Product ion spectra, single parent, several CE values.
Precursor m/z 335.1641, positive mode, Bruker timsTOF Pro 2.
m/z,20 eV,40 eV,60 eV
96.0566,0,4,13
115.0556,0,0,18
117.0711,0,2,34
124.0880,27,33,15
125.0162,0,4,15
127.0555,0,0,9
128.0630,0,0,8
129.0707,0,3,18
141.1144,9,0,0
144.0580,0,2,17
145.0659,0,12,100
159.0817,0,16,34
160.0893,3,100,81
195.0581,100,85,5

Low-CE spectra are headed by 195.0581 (C11H12ClO+); high-CE spectra are headed by 145.0659 (C10H9O+).
adduct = [M+H]+
fragments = 195.0581 C11H12ClO+; 159.0817 C11H11O+; 145.0659 C10H9O+; 129.0707 C10H9+; 125.0162 C7H6Cl+; 124.0880 C6H10N3+; 117.0711 C9H9+; 115.0556 C9H7+
formula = C17H23ClN4O
smiles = Cc1nn(CC)nc1CNC1CCCc2c(OC)ccc(Cl)c21
